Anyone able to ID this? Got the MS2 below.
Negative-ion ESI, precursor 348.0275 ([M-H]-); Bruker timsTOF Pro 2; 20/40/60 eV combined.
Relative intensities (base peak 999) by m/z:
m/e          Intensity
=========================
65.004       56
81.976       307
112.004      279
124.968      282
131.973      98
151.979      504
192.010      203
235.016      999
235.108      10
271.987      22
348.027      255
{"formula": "C12H10F3N3O4S", "smiles": "CCC(NC(=O)c1ccc([N+](=O)[O-])o1)c1nc(C(F)(F)F)cs1"}
